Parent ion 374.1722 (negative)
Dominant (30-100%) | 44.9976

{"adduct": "[M+HCOO]-", "candidate_formulas": "C18H23N3O3 (+0.2 ppm), C16H25F2N3S (+0.8 ppm), C10H27N5O5S (+2.1 ppm), C13H26F3N3OS (-2.6 ppm), C12H24N7O2P (+3.3 ppm); 18 CHNOPSFCl formulas within 5 ppm", "formula": "C18H23N3O3", "rdbe": "9", "smiles": "c1ccccc1CNC(=O)NCC(c1ccco1)N1CCOCC1", "instrument": "Orbitrap ID-X", "collision_energy": "15% (normalized)"}
